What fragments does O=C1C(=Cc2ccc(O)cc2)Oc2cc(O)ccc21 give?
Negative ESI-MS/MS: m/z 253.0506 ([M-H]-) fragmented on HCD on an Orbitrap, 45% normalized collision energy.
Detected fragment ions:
91.0189 (31)
93.0345 (7)
117.0346 (55)
133.0295 (26)
135.0088 (39)
153.0193 (17)
180.0579 (11)
196.0527 (7)
197.0604 (10)
208.0527 (15)
209.0606 (9)
223.0396 (8)
224.0475 (24)
225.0553 (9)
252.0421 (7)
253.0499 (100)
